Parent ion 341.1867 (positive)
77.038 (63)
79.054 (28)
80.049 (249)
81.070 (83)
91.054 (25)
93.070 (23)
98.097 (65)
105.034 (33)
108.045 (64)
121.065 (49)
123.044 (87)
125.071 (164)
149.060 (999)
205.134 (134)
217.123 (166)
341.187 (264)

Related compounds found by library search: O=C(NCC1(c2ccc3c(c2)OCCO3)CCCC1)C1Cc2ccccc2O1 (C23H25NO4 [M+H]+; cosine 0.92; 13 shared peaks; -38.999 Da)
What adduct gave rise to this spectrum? [M+H]+
Formula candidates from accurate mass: C13H30ClN4O2P (-0.2 ppm), C20H24N2O3 (+2.1 ppm), C13H21FN8O2 (+6.7 ppm); 41 CHNOPSFCl formulas within 10 ppm
Elemental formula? C20H24N2O3
Do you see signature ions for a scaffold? 77.038 = phenyl
Which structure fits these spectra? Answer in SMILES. O=C(Cc1ccc[nH]1)NCC1(c2ccc3c(c2)OCCO3)CCCC1
Instrument: Bruker timsTOF Pro 2
Energy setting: 20/40/60 eV combined
Collision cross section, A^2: 180.6
